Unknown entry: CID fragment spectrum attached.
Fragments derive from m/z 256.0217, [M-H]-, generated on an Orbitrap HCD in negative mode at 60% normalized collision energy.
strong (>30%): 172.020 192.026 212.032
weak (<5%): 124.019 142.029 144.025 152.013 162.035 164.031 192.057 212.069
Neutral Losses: CO2 (carbon dioxide) to 212.032
Formula: C11H6F3NO3
Groups: carboxylic acid; benzene ring; pyridine; trifluoromethyl
Smiles: O=C(O)c1c[nH]c2c(C(F)(F)F)cccc2c1=O
